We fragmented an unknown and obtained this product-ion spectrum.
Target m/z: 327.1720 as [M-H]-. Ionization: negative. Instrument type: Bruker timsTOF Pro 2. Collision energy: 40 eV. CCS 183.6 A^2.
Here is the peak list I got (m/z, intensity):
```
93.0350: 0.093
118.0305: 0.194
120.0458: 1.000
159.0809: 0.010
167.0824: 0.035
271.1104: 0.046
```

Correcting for [M-H]-, the parent compound comes out at 327.1720 + 1.0073 = 328.1793 Da.
Formula: C19H24N2O3, +1.8 ppm, RDBE 9 (one of 38 candidates at 10 ppm).
Consistent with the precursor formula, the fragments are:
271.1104 C15H15N2O3-, loss of C4H8
167.0824 C8H11N2O2-, loss of C11H12O
120.0458 C7H6NO-, loss of C12H17NO2
118.0305 C7H4NO-, loss of C12H19NO2
93.0350 C6H5O-, loss of C13H18N2O2
Rough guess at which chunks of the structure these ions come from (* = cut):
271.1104 *Oc1ccccc1C(*)NC(=O)CC1(C#N)CCOCC1
167.0824 *NC(=O)CC1(C#N)CCOCC1
93.0350 *Oc1ccccc1*
The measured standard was 2-(4-cyanooxan-4-yl)-N-(2,2-dimethyl-3,4-dihydro-2H-1-benzopyran-4-yl)acetamide (C19H24N2O3), SMILES CC1(C)CC(NC(=O)CC2(C#N)CCOCC2)c2ccccc2O1.
Caveat: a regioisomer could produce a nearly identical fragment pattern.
